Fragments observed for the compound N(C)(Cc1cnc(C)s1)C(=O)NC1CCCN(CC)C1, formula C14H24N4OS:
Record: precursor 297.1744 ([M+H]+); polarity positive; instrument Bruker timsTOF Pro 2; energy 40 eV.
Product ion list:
over 30%	112.022	112.113	155.118
5 to 30%	84.081
up to 5%	70.995	110.097
